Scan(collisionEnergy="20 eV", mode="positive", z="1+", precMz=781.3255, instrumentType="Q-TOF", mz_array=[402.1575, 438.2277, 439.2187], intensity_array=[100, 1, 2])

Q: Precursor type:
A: [2M+Na]+
Q: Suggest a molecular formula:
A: C17H25N5O3S
